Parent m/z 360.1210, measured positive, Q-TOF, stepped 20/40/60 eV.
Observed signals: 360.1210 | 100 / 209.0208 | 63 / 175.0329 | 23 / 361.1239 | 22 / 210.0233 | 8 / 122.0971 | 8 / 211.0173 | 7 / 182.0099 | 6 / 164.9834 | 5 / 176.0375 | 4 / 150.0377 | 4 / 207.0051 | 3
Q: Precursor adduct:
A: [M+H]+
Q: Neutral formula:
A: C18H21N3OS2
Q: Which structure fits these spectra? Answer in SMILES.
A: N#CC1(CCCSc2ncnc3sc4c(c23)CCC4)CCOCC1
